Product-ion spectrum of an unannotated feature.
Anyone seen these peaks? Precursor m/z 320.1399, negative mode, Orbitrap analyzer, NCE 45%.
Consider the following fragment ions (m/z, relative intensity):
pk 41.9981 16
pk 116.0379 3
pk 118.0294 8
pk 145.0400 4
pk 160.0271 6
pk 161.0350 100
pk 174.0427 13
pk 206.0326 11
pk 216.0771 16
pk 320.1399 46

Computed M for [M-H]-: 320.1399 + 1.0073 = 321.1472
Tolerance 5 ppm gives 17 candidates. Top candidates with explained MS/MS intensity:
C16H23ClF3N +0.2 ppm, 77%
C19H19N3O2 -1.7 ppm, 94%
C11H21ClFN7O -2.6 ppm, 86%
C13H24ClF4NO -3.4 ppm, 77%
With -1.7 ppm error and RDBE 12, C19H19N3O2 fits the fragments better than the alternatives.
Interpretation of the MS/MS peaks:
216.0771 C11H10N3O2-, loss of C8H8
174.0427 C9H6N2O2-, loss of C10H12N
161.0350 C8H5N2O2-, loss of C11H13N
160.0271 C8H4N2O2-, loss of C11H14N
145.0400 C8H5N2O-, loss of C11H13NO
116.0379 C7H4N2-, loss of C12H14NO2
41.9981 CNO-, loss of C18H18N2O; cyanate
Likely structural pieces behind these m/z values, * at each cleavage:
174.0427 *Cn1c(=O)[nH]c2ccccc2c1=O
161.0350 *n1c(=O)[nH]c2ccccc2c1=O
160.0271 *n1c(=O)[nH]c2ccccc2c1=O
Answer: C19H19N3O2, O=c1[nH]c2ccccc2c(=O)n1CCN1CCc2ccccc2C1
